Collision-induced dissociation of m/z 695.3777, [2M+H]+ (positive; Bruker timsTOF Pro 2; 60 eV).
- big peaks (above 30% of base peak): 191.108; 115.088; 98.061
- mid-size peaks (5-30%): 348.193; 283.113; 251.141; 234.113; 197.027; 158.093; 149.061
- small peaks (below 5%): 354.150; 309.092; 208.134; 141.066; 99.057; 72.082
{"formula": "C18H25N3O4", "smiles": "C1COc2ccc(C(C)(C)CNC(=O)NC3CC(=O)N(C)C3)cc2O1"}
